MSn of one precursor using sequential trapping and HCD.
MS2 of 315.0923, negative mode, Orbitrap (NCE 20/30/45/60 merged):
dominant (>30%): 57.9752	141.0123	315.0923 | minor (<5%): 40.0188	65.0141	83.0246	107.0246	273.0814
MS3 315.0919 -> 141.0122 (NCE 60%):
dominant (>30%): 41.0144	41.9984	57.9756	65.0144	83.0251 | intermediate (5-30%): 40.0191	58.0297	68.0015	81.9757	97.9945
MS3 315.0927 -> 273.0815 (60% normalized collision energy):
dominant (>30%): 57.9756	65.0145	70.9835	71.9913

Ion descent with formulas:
C15H15N4O2S- -(C10H10N2O)-> C5H5N2OS-
C15H15N4O2S- -(C2H2O)-> C13H13N4OS-
adduct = [M-H]-
formula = C15H16N4O2S
smiles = CC(=O)Nc1nc(C(=O)Nc2ccc3c(c2)N(C)CC3)cs1
